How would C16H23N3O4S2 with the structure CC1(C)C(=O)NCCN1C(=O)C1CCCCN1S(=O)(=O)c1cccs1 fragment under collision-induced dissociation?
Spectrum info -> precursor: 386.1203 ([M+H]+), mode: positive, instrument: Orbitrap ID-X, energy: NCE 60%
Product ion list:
| m/z | rel. int. | ion |
|---|---|---|
| 98.9896 | 18 |  |
| 146.9566 | 100 | C4H3O2S2+ |
| 166.0684 | 3 |  |
| 230.0305 | 14 | C9H12NO2S2+ |
